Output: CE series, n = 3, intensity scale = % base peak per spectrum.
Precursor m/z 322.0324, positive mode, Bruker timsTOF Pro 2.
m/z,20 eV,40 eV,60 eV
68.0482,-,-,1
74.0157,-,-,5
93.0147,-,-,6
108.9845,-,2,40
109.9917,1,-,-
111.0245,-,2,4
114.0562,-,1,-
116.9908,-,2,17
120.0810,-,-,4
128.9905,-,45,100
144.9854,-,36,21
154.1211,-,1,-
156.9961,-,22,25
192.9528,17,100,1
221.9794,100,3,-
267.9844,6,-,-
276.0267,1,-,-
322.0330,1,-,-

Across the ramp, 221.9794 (C7H6ClFNO2S+) is the base peak at the low end and 128.9905 (C6H3ClF+) at the high end.
{"adduct": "[M+H]+", "fragments": "221.9794 C7H6ClFNO2S+; 192.9528 C6H3ClFO2S+; 128.9905 C6H3ClF+", "formula": "C12H13ClFNO4S", "smiles": "O=C(O)CN(C1CCC1)S(=O)(=O)c1ccc(F)cc1Cl"}
